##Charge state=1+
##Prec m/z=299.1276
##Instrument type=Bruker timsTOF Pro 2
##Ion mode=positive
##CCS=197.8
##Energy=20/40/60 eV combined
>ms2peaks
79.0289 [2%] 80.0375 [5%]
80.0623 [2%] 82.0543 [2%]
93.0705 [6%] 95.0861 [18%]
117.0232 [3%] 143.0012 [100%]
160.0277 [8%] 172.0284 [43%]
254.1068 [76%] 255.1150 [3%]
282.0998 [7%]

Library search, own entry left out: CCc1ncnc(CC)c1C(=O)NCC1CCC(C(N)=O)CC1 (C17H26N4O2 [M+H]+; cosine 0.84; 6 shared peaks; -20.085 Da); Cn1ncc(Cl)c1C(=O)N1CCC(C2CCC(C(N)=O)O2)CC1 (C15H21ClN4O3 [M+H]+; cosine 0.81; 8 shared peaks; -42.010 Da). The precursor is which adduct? [M+H]+. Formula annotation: C13H19ClN4O2. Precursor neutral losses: CH3NO (formamide (or NH3 + CO)) to 254.1068. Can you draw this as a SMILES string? Cn1ncc(Cl)c1C(=O)NCC1CCC(C(N)=O)CC1. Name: 4-chloro-1-methyl-N-{[(1r,4r)-4-carbamoylcyclohexyl]methyl}-1H-pyrazole-5-carboxamide.
